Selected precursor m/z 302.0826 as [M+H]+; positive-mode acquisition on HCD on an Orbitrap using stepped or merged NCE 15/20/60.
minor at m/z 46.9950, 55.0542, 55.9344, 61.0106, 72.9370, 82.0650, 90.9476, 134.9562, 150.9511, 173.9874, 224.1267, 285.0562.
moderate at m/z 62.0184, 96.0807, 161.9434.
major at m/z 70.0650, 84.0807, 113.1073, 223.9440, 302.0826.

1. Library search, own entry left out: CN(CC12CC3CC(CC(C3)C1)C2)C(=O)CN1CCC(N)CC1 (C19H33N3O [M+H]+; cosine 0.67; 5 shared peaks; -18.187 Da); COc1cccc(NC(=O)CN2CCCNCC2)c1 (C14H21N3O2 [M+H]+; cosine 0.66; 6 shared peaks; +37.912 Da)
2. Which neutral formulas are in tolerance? C7H14F2N5O4P (+0.6 ppm), C16H12FNO4 (+1.0 ppm), C13H17Cl2N3O (+1.5 ppm), C11H15F4NO2S (-2.1 ppm); 24 CHNOPSFCl formulas within 5 ppm
3. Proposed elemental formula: C13H17Cl2N3O
4. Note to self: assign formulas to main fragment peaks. 173.9874 C7H6Cl2N+, 113.1073 C6H13N2+, 96.0807 C6H10N+, 84.0807 C5H10N+, 70.0650 C4H8N+
5. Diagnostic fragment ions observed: 70.0650 = pyrrolinium (proline/pyrrolidine immonium)
6. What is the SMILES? c1(Cl)ccc(Cl)cc1NC(=O)CN1CCC(CN)C1
